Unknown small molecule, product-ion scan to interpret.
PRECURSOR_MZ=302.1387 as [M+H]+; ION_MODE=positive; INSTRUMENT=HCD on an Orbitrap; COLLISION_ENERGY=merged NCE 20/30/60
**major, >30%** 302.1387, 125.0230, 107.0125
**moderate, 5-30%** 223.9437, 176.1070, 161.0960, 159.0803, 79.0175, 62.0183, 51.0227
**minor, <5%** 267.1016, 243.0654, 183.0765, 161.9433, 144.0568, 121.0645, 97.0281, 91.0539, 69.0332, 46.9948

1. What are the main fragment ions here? 125.0230 C6H5O3+, 107.0125 C6H3O2+, 79.0175 C5H3O+
2. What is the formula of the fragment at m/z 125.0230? C6H5O3+
3. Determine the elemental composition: C17H19NO4
4. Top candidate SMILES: COc1cccc(C2CCCN2Cc2cc(C(=O)O)co2)c1
